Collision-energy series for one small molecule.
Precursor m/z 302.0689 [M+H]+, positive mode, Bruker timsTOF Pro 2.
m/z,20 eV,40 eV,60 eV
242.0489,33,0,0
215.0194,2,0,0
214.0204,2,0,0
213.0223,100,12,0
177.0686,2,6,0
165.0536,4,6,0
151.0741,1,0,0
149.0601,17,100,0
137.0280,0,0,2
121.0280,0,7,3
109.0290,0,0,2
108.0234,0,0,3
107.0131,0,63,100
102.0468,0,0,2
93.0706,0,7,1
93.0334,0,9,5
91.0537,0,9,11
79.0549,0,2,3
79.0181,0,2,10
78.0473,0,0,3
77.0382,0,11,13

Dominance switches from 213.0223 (C9H9O4S+) to 107.0131 (C6H3O2+) across the collision energy range.
{"formula": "C12H15NO6S", "smiles": "C(=O)(O)CCNS(=O)(=O)c1ccc2c(c1)OCCCO2"}
